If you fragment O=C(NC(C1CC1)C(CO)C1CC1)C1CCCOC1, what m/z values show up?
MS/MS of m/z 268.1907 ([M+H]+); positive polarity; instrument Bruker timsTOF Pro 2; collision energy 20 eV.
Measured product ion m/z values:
strong (>30%): 113.0608 130.0871 268.1913
medium (5-30%): 79.0551 85.0656 88.0766 93.0706 95.0864 98.0974 121.1018 138.1283 156.1391 182.1183 200.1284 250.1812
weak (<5%): 70.0660 77.0399 91.0549 139.1124
CCS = 161.7
